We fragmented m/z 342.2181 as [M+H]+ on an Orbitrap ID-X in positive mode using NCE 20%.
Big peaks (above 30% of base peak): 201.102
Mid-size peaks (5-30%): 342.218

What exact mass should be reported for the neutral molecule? 341.2103. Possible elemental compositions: C14H33Cl2N5 (-1.4 ppm), C20H27N3O2 (+1.5 ppm), C17H31ClF3N (+3.3 ppm), C10H28FN9OS (-3.9 ppm); 14 CHNOPSFCl formulas within 5 ppm. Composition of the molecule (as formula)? C20H27N3O2. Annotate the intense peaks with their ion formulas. 201.102 C12H13N2O+. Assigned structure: COc1ccc(C(NC(=O)C2CCCCCC2)c2nccn2C)cc1. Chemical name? N-[(4-methoxyphenyl)(1-methyl-1H-imidazol-2-yl)methyl]cycloheptanecarboxamide.
